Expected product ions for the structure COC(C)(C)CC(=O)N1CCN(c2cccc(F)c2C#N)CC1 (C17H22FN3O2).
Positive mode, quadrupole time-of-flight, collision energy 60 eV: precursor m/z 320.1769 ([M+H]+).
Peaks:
LARGE	163.0673 [C9H8FN2+]
MEDIUM	70.0289 [C3H4NO+] 95.0294 [C6H4F+] 109.0453 [C7H6F+] 116.0489 [C8H6N+] 122.0410 [C7H5FN+] 135.0476 [C8H6FN+] 136.0561 [C8H7FN+] 146.0409 [C9H5FN+] 147.0351 [C8H4FN2+] 148.0561 [C9H7FN+] 149.0507 [C8H6FN2+] 150.0716 [C9H9FN+] 162.0715 [C10H9FN+] 189.0835 [C11H10FN2+] 190.0787 [C10H9FN3+]
CCS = 174.1
